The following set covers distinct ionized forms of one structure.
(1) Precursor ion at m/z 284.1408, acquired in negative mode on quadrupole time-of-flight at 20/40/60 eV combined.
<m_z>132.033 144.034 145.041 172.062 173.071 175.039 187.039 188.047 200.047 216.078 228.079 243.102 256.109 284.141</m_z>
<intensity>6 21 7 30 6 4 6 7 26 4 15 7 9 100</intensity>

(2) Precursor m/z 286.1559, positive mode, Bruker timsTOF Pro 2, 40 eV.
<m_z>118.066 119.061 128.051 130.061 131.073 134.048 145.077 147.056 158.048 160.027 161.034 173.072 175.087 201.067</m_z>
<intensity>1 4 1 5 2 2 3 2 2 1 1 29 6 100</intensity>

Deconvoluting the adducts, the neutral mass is 285.1481 from 284.1408 as [M-H]-; 285.1486 from 286.1559 as [M+H]+.
Question: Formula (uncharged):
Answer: C16H19N3O2
Question: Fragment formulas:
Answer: from the [M-H]- precursor, 256.109 C14H14N3O2-, 243.102 C13H13N3O2-, 228.079 C12H10N3O2-, 200.047 C10H6N3O2-, 144.034 C8H4N2O-
Question: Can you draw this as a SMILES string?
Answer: C=C(C)CCNC(=O)c1ccc2[nH]c(=O)n(C3CC3)c2c1
